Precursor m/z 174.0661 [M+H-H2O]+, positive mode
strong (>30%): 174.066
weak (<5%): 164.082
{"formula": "C9H9N3O2", "smiles": "OC(=O)c1cnn2c(C)cc(C)nc12", "instrument": "Orbitrap ID-X", "collision_energy": "NCE 20"}
